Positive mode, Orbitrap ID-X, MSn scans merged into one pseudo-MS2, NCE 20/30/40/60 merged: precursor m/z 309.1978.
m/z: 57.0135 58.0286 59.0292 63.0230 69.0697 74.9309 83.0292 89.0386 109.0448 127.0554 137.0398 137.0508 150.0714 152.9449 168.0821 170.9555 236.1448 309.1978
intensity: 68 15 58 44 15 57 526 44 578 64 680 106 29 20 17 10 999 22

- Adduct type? [M+H]+
- Candidate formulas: C19H29ClO (-0.6 ppm), C17H25FN2O2 (+1.7 ppm), C14H26F2N2O3 (-2.0 ppm), C16H30ClFO2 (-4.3 ppm), C9H24N8O4 (-5.0 ppm); 9 CHNOPSFCl formulas within 5 ppm
- Give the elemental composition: C17H25FN2O2
- Which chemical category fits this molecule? Benzenoids > Benzene and substituted derivatives > Toluenes
- What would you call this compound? CCR2 antagonist 3
- Top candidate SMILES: Cc1cc(C(=O)N(C)C(CN2CC(O)C2)C(C)C)ccc1F
